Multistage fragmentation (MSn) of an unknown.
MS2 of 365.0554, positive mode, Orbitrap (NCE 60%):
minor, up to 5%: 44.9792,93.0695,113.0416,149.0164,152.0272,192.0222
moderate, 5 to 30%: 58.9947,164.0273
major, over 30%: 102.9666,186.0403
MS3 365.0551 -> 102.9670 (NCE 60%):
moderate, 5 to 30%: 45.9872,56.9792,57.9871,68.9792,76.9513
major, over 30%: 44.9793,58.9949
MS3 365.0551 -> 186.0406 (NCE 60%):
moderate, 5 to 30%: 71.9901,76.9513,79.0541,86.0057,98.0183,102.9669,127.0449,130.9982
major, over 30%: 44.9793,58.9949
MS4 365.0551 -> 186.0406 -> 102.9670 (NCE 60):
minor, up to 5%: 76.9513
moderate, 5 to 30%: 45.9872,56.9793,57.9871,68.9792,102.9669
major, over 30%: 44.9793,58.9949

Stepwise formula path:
C15H17N4OS3+ -(C7H5N3OS)-> C8H12NS2+
adduct	[M+H]+
formula	C15H16N4OS3
smiles	CC(C)(C)c1csc(SCC(=O)Nc2cccc3nsnc23)n1
